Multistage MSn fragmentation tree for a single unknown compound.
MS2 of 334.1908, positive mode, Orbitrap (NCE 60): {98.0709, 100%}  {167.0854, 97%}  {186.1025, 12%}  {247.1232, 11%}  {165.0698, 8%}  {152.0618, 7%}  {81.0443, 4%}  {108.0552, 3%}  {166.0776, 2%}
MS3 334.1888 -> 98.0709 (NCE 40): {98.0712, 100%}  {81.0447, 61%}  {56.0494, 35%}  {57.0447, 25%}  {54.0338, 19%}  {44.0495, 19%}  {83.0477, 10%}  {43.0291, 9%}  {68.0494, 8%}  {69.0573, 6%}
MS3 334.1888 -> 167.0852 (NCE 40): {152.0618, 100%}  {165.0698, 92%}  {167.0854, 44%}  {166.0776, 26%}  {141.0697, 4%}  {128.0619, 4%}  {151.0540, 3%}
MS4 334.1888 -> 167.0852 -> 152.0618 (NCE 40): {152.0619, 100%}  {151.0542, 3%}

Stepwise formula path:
C21H24N3O+ -(C17H16O)-> C4H8N3+
C21H24N3O+ -(C8H13N3O)-> C13H11+ -(CH3)-> C12H8+
adduct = [M+H]+
formula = C21H23N3O
smiles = Cc1cc(NC(=O)C(c2ccccc2)c2ccccc2)n(C(C)C)n1
